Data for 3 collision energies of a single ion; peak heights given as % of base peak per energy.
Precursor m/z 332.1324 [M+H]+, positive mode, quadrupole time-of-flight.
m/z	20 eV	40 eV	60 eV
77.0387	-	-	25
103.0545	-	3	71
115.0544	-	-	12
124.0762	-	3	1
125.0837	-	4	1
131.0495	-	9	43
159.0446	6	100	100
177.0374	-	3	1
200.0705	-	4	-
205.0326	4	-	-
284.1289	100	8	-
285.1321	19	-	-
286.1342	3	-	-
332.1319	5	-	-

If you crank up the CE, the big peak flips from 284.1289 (C17H18NO3+) to 159.0446 (C10H7O2+).
Annotate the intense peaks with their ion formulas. 284.1289 C17H18NO3+, 159.0446 C10H7O2+, 131.0495 C9H7O+, 115.0544 C9H7+, 103.0545 C8H7+, 77.0387 C6H5+. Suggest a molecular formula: C18H21NO3S. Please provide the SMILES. N1(C(=O)c2oc3ccccc3c2CSC)CCOC2CCCC21.
